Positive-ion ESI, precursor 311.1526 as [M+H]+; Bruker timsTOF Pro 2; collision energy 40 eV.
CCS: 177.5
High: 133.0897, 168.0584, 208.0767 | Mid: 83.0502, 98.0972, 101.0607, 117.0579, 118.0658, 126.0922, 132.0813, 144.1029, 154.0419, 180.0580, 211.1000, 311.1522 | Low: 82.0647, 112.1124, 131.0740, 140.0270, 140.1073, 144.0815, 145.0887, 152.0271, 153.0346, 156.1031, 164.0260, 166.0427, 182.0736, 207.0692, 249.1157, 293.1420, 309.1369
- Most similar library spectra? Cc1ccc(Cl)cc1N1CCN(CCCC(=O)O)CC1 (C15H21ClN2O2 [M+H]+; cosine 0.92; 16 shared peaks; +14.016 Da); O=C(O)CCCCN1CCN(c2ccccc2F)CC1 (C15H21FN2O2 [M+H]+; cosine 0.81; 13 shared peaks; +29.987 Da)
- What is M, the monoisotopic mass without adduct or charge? 310.1448
- Elemental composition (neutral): C16H23ClN2O2
- In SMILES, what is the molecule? Cc1ccc(Cl)cc1N1CCN(CCCCC(=O)O)CC1
